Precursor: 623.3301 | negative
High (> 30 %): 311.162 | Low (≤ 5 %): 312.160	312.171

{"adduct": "[2M-H]-", "formula": "C15H24N2O5", "precursor_ion": "C30H47N4O10-", "instrument": "Bruker timsTOF Pro 2", "collision_energy": "20 eV", "ccs": "241.8"}
